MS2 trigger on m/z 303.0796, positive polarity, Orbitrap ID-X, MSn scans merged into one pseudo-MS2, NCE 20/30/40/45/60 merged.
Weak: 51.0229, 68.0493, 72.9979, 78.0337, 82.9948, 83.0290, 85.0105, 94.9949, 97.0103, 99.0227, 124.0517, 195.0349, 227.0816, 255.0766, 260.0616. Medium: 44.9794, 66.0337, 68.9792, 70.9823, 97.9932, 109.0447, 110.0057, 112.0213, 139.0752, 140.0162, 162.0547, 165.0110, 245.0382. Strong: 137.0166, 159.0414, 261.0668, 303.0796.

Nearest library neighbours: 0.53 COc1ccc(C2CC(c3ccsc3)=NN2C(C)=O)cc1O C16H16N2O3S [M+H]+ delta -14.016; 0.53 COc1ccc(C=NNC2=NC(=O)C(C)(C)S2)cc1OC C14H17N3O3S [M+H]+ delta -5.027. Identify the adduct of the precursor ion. [M+H]+. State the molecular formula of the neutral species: C15H14N2O3S. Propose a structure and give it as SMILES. COc1ccc(Nc2nc(-c3ccoc3)cs2)c(OC)c1.
